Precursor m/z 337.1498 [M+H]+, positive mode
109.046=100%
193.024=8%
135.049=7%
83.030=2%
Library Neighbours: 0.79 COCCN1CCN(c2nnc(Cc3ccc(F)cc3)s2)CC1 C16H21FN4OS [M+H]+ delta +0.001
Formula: C16H21FN4OS
Fragments: 193.024 C9H6FN2S+, 109.046 C7H6F+
Diagnostic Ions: 109.046 = fluorobenzyl
Smiles: CN(CC(=O)NC(C)(C)C)c1nnc(Cc2ccccc2F)s1
Instrument: Bruker timsTOF Pro 2
Collision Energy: 60 eV
Ccs: 185.0
